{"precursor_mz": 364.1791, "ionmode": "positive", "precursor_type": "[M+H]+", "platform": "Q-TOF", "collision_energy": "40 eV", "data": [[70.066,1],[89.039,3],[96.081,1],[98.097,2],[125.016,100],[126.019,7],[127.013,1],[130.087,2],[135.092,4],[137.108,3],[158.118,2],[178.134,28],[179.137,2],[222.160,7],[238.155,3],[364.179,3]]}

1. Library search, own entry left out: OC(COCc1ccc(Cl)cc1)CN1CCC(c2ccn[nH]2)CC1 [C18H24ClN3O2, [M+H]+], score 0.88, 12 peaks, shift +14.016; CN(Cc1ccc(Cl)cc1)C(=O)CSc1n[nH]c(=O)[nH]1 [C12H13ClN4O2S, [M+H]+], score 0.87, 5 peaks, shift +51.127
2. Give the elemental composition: C19H26ClN3O2
3. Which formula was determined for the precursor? C19H27ClN3O2+
4. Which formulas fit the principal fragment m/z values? 222.160 C12H20N3O+, 178.134 C10H16N3+, 125.016 C7H6Cl+
5. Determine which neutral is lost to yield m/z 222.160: C7H7ClO
6. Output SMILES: Cn1nccc1C1CCN(CC(O)COCc2ccccc2Cl)CC1
